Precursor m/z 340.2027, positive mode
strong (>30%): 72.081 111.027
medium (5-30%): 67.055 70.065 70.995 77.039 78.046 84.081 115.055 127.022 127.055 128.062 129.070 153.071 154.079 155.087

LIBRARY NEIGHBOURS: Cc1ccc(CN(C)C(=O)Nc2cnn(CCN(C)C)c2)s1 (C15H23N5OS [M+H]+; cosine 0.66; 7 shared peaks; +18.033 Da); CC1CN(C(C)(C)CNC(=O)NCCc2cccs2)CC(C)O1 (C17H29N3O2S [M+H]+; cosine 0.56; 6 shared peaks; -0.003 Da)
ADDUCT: [M+H]+
FORMULA: C20H25N3O2
SMILES: CCN1CCCN(C(=O)NCCc2cccc3ccccc23)CC1=O
INSTRUMENT: Bruker timsTOF Pro 2
COLLISION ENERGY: 60 eV
CCS: 173.3
